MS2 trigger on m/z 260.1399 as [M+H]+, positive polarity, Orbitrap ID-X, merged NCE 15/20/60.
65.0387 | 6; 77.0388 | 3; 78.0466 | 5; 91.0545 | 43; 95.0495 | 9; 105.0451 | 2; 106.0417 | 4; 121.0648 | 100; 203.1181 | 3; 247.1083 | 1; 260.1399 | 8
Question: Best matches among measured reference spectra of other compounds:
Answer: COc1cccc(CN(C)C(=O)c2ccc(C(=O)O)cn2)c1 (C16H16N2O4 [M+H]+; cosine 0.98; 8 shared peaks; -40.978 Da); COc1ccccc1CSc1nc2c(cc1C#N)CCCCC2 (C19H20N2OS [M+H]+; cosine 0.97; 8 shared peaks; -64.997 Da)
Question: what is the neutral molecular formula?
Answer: C14H17N3O2
Question: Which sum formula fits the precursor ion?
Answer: C14H18N3O2+
Question: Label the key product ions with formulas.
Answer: 121.0648 C8H9O+, 95.0495 C6H7O+, 91.0545 C7H7+, 78.0466 C6H6+, 65.0387 C5H5+
Question: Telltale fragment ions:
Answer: 91.0545 = benzyl/tropylium, 77.0388 = phenyl
Question: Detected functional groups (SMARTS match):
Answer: amide; methoxy; benzene ring; pyrazole
Question: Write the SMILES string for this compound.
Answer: COc1cccc(CN(C)C(=O)c2[nH]ncc2C)c1
